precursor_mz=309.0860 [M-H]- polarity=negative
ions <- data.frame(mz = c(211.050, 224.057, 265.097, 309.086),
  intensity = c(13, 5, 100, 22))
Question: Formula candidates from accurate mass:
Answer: C15H13F3N2O2 (+1.2 ppm), C7H17F3N4O4S (+3.3 ppm), C8H10F4N8O (+6.1 ppm), C21H11FN2 (+8.5 ppm), C11H20Cl2N4O2 (-9.9 ppm); 60 CHNOPSFCl formulas within 10 ppm
Question: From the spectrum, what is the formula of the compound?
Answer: C15H13F3N2O2
Question: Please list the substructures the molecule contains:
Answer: carboxylic acid, benzene ring, pyridine, pyrrolidine, trifluoromethyl
Question: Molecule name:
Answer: 1-[7-(trifluoromethyl)quinolin-4-yl]pyrrolidine-3-carboxylic acid
Question: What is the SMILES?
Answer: O=C(O)C1CCN(c2ccnc3cc(C(F)(F)F)ccc23)C1
Question: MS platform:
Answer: Bruker timsTOF Pro 2
Question: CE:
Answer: 20/40/60 eV combined
Question: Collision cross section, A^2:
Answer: 172.0
